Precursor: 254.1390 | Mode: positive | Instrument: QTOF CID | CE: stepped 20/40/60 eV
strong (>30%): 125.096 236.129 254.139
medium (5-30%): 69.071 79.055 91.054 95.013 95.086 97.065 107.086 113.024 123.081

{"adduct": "[M+H]+", "neutral_losses": "H2O (water) to 236.129", "formula": "C13H19NO4", "groups": "carboxylic acid; amide", "smiles": "CC1(C)C(NC(=O)C2(C(=O)O)CC2)C2CCOC21"}
